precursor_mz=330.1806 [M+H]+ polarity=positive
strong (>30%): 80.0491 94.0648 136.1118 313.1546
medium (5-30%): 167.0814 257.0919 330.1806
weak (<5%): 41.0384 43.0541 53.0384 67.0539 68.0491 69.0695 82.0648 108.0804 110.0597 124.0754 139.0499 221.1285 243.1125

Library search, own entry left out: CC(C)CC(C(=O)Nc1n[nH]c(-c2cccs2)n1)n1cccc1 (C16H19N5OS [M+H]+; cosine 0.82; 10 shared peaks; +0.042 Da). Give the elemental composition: C18H23N3O3. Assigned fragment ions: 313.1546 C18H21N2O3+; 136.1118 C9H14N+; 80.0491 C5H6N+. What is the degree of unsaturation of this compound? 9. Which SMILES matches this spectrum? COc1ccc(C(N)=O)cc1NC(=O)C(CC(C)C)n1cccc1. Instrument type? Orbitrap ID-X. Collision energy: NCE 15/20/60 merged.
